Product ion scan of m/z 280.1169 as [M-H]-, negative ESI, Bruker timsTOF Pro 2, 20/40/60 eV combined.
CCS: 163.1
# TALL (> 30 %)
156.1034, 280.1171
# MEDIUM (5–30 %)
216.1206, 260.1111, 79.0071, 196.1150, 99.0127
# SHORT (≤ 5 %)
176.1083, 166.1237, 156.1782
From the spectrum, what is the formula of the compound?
C12H18F3NO3
Name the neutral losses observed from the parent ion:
FH (hydrogen fluoride) to 260.1111
Structure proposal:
CC1CCC(NC(=O)CCC(F)(F)F)(C(=O)O)CC1
